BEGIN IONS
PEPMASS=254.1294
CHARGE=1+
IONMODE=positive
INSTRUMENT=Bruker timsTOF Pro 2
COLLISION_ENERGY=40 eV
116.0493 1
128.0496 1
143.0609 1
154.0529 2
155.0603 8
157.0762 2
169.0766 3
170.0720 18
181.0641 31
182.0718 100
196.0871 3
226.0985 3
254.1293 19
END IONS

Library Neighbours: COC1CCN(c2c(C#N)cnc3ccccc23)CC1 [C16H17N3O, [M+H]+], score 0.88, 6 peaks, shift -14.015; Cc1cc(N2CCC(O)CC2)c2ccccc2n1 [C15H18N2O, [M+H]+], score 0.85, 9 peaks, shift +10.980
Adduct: [M+H]+
Formula: C15H15N3O
Fragments: 182.0718 C11H8N3+; 170.0720 C10H8N3+; 155.0603 C10H7N2+
Groups: alcohol; nitrile; benzene ring; pyridine; piperidine
Smiles: N#Cc1cnc2ccccc2c1N1CCC(O)CC1
